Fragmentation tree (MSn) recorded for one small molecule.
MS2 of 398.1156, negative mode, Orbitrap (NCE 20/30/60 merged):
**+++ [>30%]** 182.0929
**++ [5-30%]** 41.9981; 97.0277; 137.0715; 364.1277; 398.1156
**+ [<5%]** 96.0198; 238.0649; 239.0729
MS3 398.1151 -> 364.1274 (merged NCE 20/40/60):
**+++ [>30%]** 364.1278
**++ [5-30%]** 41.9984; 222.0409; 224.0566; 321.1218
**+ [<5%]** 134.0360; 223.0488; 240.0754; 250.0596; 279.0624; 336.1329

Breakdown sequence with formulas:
C18H19F3N3O2S- -(H2S)-> C18H17F3N3O2-
{"adduct": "[M-H]-", "formula": "C18H20F3N3O2S", "smiles": "NC(C(=O)Nc1ncc(Cc2ccc(C(F)(F)F)cc2)s1)C1CCOCC1"}
